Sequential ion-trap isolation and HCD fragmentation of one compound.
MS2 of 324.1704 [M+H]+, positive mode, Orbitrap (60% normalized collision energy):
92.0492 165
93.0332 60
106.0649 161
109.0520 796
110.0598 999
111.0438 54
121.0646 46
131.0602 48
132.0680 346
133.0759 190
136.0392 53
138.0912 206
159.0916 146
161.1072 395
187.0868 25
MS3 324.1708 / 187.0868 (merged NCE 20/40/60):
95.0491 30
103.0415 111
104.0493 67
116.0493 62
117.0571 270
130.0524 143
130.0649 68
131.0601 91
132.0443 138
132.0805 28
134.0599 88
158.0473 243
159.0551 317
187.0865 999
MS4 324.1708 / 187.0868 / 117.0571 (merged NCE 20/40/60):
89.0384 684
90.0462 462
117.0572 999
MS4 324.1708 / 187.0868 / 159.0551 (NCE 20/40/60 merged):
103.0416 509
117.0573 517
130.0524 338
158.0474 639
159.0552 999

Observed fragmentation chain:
C19H22N3O2+, minus C8H11NO gives C11H11N2O+, minus C3H4NO gives C8H7N+
C19H22N3O2+, minus C8H11NO gives C11H11N2O+, minus C2H4 gives C9H7N2O+
- Anyone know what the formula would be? C19H21N3O2
- Annotated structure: c12ccccc1n(CC)cc2NC(=O)Nc1ccccc1OCC
